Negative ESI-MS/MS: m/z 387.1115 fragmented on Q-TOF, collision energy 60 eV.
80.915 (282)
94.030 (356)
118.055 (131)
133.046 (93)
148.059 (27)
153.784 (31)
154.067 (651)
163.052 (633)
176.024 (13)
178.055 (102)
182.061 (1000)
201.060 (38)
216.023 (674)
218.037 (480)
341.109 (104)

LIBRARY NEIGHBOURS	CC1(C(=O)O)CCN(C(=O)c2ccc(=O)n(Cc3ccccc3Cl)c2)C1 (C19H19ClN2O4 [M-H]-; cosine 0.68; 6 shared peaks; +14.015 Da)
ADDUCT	[M-H]-
FORMULA	C20H21ClN2O4
SMILES	CC1CCC(C(=O)O)CN1C(=O)c1ccc(=O)n(Cc2ccccc2Cl)c1
